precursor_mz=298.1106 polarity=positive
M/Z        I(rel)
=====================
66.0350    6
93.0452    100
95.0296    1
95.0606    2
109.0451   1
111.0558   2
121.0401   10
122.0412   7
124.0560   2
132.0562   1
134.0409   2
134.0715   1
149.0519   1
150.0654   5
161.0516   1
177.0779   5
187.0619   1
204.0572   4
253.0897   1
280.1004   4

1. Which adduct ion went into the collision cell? [M+H]+
2. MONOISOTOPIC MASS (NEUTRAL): 297.1026
3. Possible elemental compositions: C15H12FN5O (+2.5 ppm), C12H18F3NO2S (+7.7 ppm), C10H15N7O2S (+8.5 ppm); 33 CHNOPSFCl formulas within 10 ppm
4. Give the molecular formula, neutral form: C15H12FN5O
5. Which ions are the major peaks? 280.1004 C15H11FN5+, 204.0572 C10H7FN3O+, 121.0401 C6H5N2O+, 93.0452 C5H5N2+
6. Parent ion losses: H2O (water) to 280.1004
7. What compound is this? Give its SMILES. Cc1cnc(C(=O)Nc2cnn(-c3ccccc3F)c2)cn1
8. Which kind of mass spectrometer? Bruker timsTOF Pro 2
9. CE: 40 eV
10. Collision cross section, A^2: 170.7
